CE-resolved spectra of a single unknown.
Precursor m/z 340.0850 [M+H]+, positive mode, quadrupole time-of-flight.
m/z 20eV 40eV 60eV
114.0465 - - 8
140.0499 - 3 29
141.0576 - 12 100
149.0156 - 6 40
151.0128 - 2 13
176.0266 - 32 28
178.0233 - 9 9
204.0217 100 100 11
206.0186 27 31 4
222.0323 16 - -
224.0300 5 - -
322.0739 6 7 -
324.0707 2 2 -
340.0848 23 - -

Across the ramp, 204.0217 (C11H7ClNO+) is the base peak at the low end and 141.0576 (C10H7N+) at the high end.
For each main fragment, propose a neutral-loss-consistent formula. 204.0217 C11H7ClNO+, 176.0266 C10H7ClN+, 141.0576 C10H7N+, 140.0499 C10H6N+
Molecular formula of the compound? C18H14ClN3O2
Connectivity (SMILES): Cc1ccc2cc(Cl)cc(C(=O)Nc3cccc(C(N)=O)c3)c2n1
Which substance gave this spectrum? N-(3-carbamoylphenyl)-6-chloro-2-methylquinoline-8-carboxamide
